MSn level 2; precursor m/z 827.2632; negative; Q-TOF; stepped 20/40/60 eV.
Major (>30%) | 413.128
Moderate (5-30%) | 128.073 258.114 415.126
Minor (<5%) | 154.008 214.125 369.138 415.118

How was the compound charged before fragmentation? [2M-H]-
What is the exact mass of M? 414.1346
Predicted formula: C22H23ClN2O4
For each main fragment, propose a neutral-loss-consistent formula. 413.128 C22H22ClN2O4-; 258.114 C15H16NO3-; 128.073 C6H10NO2-
Report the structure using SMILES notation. C(=O)(O)C1(C)CCN(C(=O)CC(NC(=O)c2ccccc2Cl)c2ccccc2)C1
